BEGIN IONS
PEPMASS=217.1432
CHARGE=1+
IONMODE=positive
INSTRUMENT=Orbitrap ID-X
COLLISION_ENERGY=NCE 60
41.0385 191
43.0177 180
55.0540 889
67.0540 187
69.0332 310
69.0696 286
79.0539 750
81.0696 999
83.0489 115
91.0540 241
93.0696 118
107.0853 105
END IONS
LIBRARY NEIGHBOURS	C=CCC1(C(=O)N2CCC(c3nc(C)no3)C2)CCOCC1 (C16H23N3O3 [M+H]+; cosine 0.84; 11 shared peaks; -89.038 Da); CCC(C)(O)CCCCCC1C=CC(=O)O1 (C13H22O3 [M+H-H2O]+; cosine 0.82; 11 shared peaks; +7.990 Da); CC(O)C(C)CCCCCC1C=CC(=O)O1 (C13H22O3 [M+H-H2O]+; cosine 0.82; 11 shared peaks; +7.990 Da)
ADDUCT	[M+H]+
FORMULA	C11H20O4
PRECURSOR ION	C11H21O4+
FRAGMENTS	91.0540 C7H7+; 81.0696 C6H9+; 79.0539 C6H7+; 69.0696 C5H9+; 69.0332 C4H5O+; 67.0540 C5H7+; 55.0540 C4H7+; 41.0385 C3H5+
SMILES	CCC(O)CC1CCC(C(C)C(=O)O)O1
NAME	Homononactinic acid
